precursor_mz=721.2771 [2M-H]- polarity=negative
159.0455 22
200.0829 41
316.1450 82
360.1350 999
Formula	C21H19N3O3
Fragments	360.1350 C21H18N3O3-, 316.1450 C20H18N3O-, 200.0829 C11H10N3O-
Groups	carboxylic acid, amide, benzene ring, pyrazole
Smiles	O=C(NC1(C(=O)O)Cc2ccccc2C1)c1cnn(Cc2ccccc2)c1
Instrument	Bruker timsTOF Pro 2
Collision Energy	40 eV
Ccs	270.6
